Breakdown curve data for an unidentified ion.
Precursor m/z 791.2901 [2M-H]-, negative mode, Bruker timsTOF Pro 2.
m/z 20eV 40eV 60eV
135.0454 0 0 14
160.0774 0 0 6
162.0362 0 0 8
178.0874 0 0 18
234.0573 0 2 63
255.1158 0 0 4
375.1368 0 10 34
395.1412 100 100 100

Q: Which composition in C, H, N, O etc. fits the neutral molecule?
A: C22H21FN2O4
Q: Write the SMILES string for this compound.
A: O=C(CCc1ncc(-c2ccccc2F)o1)N1CCOC(c2cccc(O)c2)C1
